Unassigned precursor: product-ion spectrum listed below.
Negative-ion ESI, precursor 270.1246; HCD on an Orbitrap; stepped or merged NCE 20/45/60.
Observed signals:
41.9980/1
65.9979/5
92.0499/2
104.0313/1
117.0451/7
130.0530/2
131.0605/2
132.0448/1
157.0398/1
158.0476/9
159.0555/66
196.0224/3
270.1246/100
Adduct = [M-H]-
Neutral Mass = 271.1321
Precursor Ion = C15H16N3O2-
Fragments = 159.0555 C9H7N2O-; 158.0476 C9H6N2O-; 65.9979 C3NO-
Formula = C15H17N3O2
Rdbe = 9
Groups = amide; secondary amine; benzene ring; pyrrolidine
Smiles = O=C(CC1CCNC1)Nc1cccc(-c2cnco2)c1
